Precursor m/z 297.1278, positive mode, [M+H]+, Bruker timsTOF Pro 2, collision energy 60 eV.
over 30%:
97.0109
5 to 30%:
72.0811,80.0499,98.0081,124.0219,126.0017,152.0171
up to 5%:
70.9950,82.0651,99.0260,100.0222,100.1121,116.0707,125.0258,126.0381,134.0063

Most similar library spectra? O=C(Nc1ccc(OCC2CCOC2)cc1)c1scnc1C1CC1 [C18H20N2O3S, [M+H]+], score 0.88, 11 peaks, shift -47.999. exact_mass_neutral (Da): 296.1195. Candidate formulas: C11H21FN2O4S (-0.3 ppm), C14H20N2O3S (+3.6 ppm), C16H18F2O3 (-6.3 ppm), C9H18F2N6OS (-8.7 ppm); 33 CHNOPSFCl formulas within 10 ppm. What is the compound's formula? C14H20N2O3S. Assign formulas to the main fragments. 152.0171 C7H6NOS+; 126.0381 C6H8NS+; 126.0017 C5H4NOS+; 124.0219 C6H6NS+; 100.1121 C6H14N+; 98.0081 C4H4NS+; 80.0499 C5H6N+; 72.0811 C4H10N+. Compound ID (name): ethyl 2-[1-(4-cyclopropyl-1,3-thiazol-5-yl)-N-methylformamido]-2-methylpropanoate. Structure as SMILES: CCOC(=O)C(C)(C)N(C)C(=O)c1scnc1C1CC1.
